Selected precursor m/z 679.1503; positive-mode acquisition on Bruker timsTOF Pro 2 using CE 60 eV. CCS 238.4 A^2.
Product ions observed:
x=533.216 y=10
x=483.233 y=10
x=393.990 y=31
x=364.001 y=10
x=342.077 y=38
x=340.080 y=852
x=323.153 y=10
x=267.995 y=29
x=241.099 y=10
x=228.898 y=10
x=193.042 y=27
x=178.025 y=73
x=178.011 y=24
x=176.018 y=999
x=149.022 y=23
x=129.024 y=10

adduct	[2M+H]+
neutral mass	339.0711
formula	C14H17N3O3S2
smiles	Cc1ccc2snc(C(=O)N3CCC(CS(N)(=O)=O)C3)c2c1
